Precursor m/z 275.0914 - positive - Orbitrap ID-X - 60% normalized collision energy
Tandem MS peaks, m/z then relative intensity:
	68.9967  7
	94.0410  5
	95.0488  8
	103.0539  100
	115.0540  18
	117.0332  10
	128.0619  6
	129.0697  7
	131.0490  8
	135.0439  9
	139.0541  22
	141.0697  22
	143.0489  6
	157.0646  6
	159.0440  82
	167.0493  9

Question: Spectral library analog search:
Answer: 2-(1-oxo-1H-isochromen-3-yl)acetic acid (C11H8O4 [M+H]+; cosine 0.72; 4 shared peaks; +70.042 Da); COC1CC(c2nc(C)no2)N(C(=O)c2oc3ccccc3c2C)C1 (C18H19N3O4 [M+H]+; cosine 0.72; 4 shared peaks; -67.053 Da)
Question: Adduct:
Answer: [M+H]+
Question: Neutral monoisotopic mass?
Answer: 274.0841
Question: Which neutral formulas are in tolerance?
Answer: C15H14O5 (0.0 ppm), C11H10F4N4 (-0.1 ppm), C16H18S2 (-3.2 ppm), C9H15N4O4P (+3.8 ppm), C8H17ClF2N4S (+3.9 ppm); 20 CHNOPSFCl formulas within 5 ppm
Question: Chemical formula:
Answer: C15H14O5
Question: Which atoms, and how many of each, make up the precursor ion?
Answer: C15H15O5+
Question: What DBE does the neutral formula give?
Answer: 9
Question: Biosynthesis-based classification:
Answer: Shikimates and Phenylpropanoids; Styrylpyrones
Question: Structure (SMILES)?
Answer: COC1=CC(=O)OC(C=Cc2ccc3c(c2)OCO3)C1
Question: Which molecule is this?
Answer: Methysticin
Question: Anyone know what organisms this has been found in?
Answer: Piper methysticum, Piper majusculum and 4 more
